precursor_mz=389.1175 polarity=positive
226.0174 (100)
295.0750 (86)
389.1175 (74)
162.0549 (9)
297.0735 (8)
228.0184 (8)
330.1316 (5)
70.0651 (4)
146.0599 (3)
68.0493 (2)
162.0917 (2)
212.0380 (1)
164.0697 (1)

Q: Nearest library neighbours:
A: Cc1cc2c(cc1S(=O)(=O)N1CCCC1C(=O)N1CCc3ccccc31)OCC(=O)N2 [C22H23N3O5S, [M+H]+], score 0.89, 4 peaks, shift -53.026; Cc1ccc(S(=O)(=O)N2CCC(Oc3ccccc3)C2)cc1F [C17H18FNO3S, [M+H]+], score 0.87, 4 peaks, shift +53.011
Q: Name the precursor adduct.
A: [M+H]+
Q: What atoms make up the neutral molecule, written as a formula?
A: C19H20N2O5S
Q: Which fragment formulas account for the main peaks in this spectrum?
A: 295.0750 C13H15N2O4S+; 226.0174 C9H8NO4S+; 162.0549 C9H8NO2+
Q: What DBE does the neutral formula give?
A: 11
Q: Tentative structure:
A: O=C1NCCOc2ccc(S(=O)(=O)N3CCC(Oc4ccccc4)C3)cc21
Q: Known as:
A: 7-{[(3R)-3-phenoxypyrrolidin-1-yl]sulfonyl}-2,3,4,5-tetrahydro-1,4-benzoxazepin-5-one
Q: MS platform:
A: Bruker timsTOF Pro 2
Q: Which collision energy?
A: 20 eV
Q: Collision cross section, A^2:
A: 185.4
